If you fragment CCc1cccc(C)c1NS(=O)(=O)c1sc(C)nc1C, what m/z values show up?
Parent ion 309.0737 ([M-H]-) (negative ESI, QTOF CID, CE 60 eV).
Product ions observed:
# moderate, 5-30%
111.014 [C5H5NS-], 112.022 [C5H6NS-], 134.097 [C9H12N-]
# intense, 30-100%
69.989, 70.997
Collision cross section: 167.4
